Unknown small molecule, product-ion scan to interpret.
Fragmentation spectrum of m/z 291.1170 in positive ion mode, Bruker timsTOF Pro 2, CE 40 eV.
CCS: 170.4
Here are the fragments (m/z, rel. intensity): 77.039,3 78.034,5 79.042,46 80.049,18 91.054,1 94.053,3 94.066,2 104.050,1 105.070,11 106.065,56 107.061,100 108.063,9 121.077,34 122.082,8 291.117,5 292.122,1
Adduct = [M+H]+
Formula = C15H18N2O2S
Groups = sulfonamide; benzene ring; pyridine
Smiles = Cc1ccc(C)c(S(=O)(=O)NC(C)c2cccnc2)c1
Name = 2,5-dimethyl-N-[1-(pyridin-3-yl)ethyl]benzene-1-sulfonamide
